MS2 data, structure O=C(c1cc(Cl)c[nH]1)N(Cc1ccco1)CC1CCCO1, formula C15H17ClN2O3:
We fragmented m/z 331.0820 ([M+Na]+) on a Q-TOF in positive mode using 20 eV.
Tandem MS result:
+++ (over 30%) | 164.071 [C9H10NO2+]; 177.066 [C9H9N2O2+]; 204.100 [C10H15NNaO2+]; 231.065 [C11H13ClN2Na+]; 246.088; 331.082 [C15H17ClN2NaO3+]
++ (5 to 30%) | 179.082; 215.068 [C11H12NaO3+]
